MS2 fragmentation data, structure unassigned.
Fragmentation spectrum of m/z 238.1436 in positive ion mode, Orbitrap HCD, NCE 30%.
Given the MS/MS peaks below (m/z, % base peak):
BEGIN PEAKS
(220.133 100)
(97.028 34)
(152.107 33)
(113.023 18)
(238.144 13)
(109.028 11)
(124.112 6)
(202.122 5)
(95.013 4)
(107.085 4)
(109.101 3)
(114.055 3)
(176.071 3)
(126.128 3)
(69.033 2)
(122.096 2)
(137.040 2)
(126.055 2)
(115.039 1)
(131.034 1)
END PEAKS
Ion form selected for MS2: [M+H]+. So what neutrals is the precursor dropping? H2O (water) to 220.133, H4O2 (two waters) to 202.122. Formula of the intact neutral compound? C13H19NO3. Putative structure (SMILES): O=C(O)C1(C(=O)N2CC3CCCCC3C2)CC1.
